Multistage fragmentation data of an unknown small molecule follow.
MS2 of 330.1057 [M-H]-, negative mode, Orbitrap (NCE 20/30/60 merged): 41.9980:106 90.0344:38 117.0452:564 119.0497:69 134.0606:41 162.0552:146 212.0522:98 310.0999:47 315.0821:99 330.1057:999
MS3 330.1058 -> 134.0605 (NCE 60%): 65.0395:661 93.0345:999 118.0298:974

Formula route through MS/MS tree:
C17H14F2N3O2- -(C9H6F2N2O)-> C8H8NO-
Question: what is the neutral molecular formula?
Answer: C17H15F2N3O2
Question: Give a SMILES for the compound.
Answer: CC(NC(=O)c1ccc2cncn2c1)c1cccc(OC(F)F)c1
